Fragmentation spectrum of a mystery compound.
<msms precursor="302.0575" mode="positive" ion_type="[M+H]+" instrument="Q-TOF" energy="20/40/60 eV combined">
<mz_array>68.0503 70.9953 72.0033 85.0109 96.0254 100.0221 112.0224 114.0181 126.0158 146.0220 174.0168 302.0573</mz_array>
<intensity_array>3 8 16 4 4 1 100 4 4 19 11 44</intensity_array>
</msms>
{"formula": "C12H10F3N3OS", "smiles": "Cc1csc(CNC(=O)c2ccc(C(F)(F)F)nc2)n1"}
